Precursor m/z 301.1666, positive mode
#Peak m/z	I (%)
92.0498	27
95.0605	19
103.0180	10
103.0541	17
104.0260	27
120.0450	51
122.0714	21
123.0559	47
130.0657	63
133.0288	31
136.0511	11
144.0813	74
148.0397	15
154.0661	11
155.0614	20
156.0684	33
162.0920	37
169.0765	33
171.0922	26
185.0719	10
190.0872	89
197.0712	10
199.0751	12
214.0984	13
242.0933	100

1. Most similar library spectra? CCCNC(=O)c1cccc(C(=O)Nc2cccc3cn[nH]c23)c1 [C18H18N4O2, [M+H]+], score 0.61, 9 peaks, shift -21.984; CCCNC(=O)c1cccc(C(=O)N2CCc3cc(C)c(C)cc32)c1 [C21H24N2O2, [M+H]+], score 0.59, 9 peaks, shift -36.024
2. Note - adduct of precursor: [M+H]+
3. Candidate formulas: C16H20N4O2 (+2.3 ppm), C12H25FO7 (+3.0 ppm), C8H25ClN8S (-6.1 ppm), C9H17FN10O (+7.5 ppm); 25 CHNOPSFCl formulas within 10 ppm
4. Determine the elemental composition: C16H20N4O2
5. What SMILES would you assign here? CCCNC(=O)c1cccc(C(=O)Nc2c(C)n[nH]c2C)c1
6. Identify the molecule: N1-(3,5-dimethyl-1H-pyrazol-4-yl)-N3-propylbenzene-1,3-dicarboxamide
7. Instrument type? Bruker timsTOF Pro 2
8. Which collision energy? 40 eV
9. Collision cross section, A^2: 189.2
